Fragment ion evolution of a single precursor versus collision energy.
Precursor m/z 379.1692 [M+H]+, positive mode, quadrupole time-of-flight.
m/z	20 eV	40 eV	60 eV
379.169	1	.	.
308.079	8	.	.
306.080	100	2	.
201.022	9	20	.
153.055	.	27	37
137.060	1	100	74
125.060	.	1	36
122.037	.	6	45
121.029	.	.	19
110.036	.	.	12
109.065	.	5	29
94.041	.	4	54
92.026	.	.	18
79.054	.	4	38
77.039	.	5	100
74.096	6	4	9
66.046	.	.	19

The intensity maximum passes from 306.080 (C15H16NO4S+) at low energy to 77.039 (C6H5+) at high energy.
{"fragments": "306.080 C15H16NO4S+, 201.022 C8H9O4S+, 137.060 C8H9O2+, 125.060 C7H9O2+, 122.037 C7H6O2+, 121.029 C7H5O2+, 109.065 C7H9O+, 94.041 C6H6O+", "formula": "C19H26N2O4S", "smiles": "CCN(CC)Cc1ccc(NS(=O)(=O)c2ccc(OC)c(OC)c2)cc1"}
